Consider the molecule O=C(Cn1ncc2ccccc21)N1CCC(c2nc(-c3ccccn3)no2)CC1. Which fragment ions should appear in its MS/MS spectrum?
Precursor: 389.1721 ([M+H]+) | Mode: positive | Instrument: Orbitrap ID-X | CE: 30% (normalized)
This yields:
(112.076, 5)(C6H10NO+) (120.056, 6)(C6H6N3+) (131.060, 100)(C8H7N2+) (159.055, 3)(C9H7N2O+) (231.124, 45)(C12H15N4O+) (243.124, 8)(C13H15N4O+) (259.119, 18)(C13H15N4O2+) (389.172, 8)(C21H21N6O2+)
